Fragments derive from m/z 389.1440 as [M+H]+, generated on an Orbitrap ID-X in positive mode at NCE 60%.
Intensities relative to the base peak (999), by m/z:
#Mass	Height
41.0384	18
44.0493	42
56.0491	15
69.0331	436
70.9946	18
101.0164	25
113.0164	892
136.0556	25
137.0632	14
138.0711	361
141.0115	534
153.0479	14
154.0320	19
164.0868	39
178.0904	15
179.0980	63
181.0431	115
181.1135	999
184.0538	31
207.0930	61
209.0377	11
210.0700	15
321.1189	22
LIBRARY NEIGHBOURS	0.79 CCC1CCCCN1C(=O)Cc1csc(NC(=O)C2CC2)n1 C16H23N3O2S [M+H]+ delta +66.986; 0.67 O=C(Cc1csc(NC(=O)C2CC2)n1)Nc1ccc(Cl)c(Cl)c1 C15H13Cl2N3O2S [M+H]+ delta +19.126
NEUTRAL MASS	388.1369
CANDIDATE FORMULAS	C19H21FN4O2S (-0.5 ppm), C17H23F2N2O4P (+1.0 ppm), C23H26Cl2O (+1.7 ppm), C16H19F3N4O4 (+2.3 ppm), C12H21FN10S2 (-2.3 ppm); 62 CHNOPSFCl formulas within 5 ppm
FORMULA	C19H21FN4O2S
FRAGMENTS	181.1135 C10H14FN2+; 141.0115 C5H5N2OS+; 113.0164 C4H5N2S+
SMILES	O=C(Nc1nc(CC(=O)N2CCN(c3ccc(F)cc3)CC2)cs1)C1CC1
